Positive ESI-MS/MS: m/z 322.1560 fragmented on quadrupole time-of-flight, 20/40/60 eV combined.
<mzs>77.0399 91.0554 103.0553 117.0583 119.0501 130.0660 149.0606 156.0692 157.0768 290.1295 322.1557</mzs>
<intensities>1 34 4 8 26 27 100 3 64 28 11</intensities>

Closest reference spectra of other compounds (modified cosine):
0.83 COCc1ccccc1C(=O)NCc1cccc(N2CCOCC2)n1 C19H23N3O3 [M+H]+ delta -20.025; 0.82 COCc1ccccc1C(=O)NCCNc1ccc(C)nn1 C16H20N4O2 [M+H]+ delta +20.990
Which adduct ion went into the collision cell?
[M+H]+
Formula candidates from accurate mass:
C12H19N9S (+1.0 ppm), C13H24ClF4NO (+1.5 ppm), C19H19N3O2 (+3.1 ppm); 34 CHNOPSFCl formulas within 10 ppm
Which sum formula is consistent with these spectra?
C19H19N3O2
Losses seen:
CH4O (methanol) to 290.1295
Structure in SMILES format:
O(C)Cc1ccccc1C(=O)NCc1ccccc1-n1cccn1
